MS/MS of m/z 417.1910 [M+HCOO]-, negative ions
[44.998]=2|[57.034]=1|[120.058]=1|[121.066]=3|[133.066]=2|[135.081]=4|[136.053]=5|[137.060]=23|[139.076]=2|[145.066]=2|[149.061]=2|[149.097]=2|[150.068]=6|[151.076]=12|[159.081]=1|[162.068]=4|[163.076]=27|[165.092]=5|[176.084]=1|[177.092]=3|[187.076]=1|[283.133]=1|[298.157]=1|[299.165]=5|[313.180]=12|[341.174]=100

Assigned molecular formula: C22H28O5. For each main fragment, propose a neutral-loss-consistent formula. 341.174 C21H25O4-, 163.076 C10H11O2-, 137.060 C8H9O2-. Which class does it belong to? Steroids and steroid derivatives / Hydroxysteroids. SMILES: C12=CC(=O)C=CC1(C)C1C(=O)CC3(C)C(CC(C)C3(O)C(=O)CO)C1CC2. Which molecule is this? meprednisone. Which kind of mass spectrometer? Orbitrap ID-X. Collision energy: NCE 15/20/60 merged.
